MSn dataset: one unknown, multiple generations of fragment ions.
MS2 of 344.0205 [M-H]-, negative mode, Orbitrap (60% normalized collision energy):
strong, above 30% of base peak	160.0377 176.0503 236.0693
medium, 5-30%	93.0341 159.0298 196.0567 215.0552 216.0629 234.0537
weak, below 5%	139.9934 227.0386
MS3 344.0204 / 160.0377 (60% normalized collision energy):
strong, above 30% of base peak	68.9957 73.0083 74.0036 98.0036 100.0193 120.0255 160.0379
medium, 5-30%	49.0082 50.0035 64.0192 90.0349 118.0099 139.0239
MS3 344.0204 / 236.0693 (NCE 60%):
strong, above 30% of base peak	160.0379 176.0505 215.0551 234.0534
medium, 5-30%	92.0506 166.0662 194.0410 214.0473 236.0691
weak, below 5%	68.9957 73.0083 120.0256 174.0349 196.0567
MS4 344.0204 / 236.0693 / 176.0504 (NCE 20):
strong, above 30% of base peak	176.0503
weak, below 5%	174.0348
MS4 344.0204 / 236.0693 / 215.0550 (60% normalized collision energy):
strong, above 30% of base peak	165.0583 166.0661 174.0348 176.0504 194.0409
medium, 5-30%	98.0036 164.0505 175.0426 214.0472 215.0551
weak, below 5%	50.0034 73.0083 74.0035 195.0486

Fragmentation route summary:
C14H9F3NO4S-, minus C7H4O4S gives C7H5F3N-
1. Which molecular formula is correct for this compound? C14H10F3NO4S
2. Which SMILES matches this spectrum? O=C(O)c1ccc(S(=O)(=O)Nc2cccc(C(F)(F)F)c2)cc1
